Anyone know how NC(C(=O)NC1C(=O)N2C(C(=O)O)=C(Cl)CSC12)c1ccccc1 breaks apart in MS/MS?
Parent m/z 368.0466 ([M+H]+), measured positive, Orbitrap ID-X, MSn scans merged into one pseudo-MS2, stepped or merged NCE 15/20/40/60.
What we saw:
79.054	31
91.054	100
106.065	95
117.057	24
118.041	38
118.065	97
146.060	28
174.055	82
